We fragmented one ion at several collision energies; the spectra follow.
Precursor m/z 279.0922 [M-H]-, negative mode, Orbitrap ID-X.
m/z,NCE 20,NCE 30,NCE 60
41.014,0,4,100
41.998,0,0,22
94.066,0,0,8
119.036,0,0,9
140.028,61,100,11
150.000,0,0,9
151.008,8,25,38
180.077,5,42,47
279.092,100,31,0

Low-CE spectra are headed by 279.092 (C12H15N4O2S-); high-CE spectra are headed by 41.014 (CHN2-).
Product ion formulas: 151.008 C5H3N4S-; 140.028 C5H6N3S-; 41.998 CNO-; 41.014 CHN2-. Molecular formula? C12H16N4O2S. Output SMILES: O=C(Nc1nc(C2CC2)ns1)N1CCC2(O)CC2C1.
